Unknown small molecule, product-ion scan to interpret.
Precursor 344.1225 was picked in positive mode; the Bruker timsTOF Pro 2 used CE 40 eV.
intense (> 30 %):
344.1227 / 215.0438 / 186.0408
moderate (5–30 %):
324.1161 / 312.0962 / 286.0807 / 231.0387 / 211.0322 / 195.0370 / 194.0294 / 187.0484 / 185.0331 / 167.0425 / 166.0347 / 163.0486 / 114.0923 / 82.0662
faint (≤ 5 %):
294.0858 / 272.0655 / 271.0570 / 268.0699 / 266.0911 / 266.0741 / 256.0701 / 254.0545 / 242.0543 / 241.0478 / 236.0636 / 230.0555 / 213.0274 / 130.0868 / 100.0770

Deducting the [M+H]+ adduct from the precursor gives 344.1225 - 1.0073 = 343.1152 Da.
Candidate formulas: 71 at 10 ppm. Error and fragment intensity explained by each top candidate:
C11H26N3O3PS2 -0.3 ppm, 91%
C10H22FN5O3S2 +1.2 ppm, 93%
C15H16F3N3O3 +2.5 ppm, 99%
C13H13N9O3 +3.2 ppm, 95%
C13H21N5O2S2 +4.5 ppm, 95%
Unlike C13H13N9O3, C15H16F3N3O3 can explain m/z 324.1161, namely as C15H16F2N3O3+.
Going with C15H16F3N3O3 here - most fragments fit it, +2.5 ppm off, RDBE 8.
Explained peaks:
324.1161 C15H16F2N3O3+, loss of hydrogen fluoride (FH)
286.0807 C12H11F3N3O2+, loss of C3H6O
215.0438 C9H6F3N2O+, loss of C6H11NO2
195.0370 C9H5F2N2O+, loss of C6H12FNO2
187.0484 C8H6F3N2+, loss of C7H11NO3
186.0408 C8H5F3N2+, loss of C7H12NO3
185.0331 C8H4F3N2+, loss of C7H13NO3
On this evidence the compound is [(2S,4S)-4-methoxy-1-[2-(trifluoromethyl)imidazo[1,2-a]pyridine-6-carbonyl]pyrrolidin-2-yl]methanol (C15H16F3N3O3), SMILES COC1CC(CO)N(C(=O)c2ccc3nc(C(F)(F)F)cn3c2)C1.
